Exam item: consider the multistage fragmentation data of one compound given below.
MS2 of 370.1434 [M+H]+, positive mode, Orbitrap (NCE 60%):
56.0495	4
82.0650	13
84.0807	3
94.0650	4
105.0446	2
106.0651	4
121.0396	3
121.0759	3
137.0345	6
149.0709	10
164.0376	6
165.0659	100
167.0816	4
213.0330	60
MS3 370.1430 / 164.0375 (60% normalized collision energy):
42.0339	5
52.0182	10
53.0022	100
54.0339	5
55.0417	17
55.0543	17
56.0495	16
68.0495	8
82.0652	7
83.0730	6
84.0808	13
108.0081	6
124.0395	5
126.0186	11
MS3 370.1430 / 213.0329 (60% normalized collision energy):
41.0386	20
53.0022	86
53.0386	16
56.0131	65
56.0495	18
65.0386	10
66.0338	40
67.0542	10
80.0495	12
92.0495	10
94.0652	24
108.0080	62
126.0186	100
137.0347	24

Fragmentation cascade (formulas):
C16H24N3O5S+, minus C11H14N2O2 gives C5H10NO3S+
C16H24N3O5S+, minus C8H15NO2 gives C8H9N2O3S+
Formula: C16H23N3O5S
Smiles: CCOC(=O)C1CCN(S(=O)(=O)c2cc3n(c2)CCCNC3=O)CC1
Name: ETHYL 1-({1-OXO-1H,2H,3H,4H,5H-PYRROLO[1,2-A][1,4]DIAZEPIN-8-YL}SULFONYL)PIPERIDINE-4-CARBOXYLATE
